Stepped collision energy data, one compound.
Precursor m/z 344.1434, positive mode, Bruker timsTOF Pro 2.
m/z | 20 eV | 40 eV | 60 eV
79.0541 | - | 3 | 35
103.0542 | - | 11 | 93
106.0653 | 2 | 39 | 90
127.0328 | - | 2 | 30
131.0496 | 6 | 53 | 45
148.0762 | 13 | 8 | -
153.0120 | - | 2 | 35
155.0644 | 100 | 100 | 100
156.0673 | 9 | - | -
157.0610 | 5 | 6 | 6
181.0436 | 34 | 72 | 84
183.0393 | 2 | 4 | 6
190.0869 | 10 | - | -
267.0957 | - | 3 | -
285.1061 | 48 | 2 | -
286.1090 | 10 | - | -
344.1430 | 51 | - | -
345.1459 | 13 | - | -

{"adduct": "[M+H]+", "formula": "C18H21N3O2S", "smiles": "CC(=O)NC(CC(=O)Nc1nc2c(s1)CCCC2)c1ccccc1"}
